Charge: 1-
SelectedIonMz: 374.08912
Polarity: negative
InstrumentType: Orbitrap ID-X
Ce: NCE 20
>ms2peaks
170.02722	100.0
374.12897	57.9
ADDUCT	[M+Cl]-
NEUTRAL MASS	339.1195
FORMULA	C16H16F3N3O2
GROUPS	amide, pyridine, furan, trifluoromethyl
SMILES	Cc1cc(C(=O)NC2CN(c3cc(C(F)(F)F)ccn3)C2)c(C)o1
